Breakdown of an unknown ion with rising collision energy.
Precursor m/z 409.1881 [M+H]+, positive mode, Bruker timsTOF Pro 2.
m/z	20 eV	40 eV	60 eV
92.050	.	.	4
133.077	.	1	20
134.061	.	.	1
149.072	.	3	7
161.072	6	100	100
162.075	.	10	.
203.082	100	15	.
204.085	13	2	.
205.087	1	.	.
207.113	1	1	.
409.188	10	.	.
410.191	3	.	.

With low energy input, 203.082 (C11H11N2O2+) is the prominent product ion; with high energy input, 161.072 (C9H9N2O+) is.
Question: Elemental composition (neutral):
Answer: C22H24N4O4
Question: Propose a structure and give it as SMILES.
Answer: CN(C)C(=O)C1CN(C(=O)CCn2c(=O)n(C)c3ccccc32)c2ccccc2O1
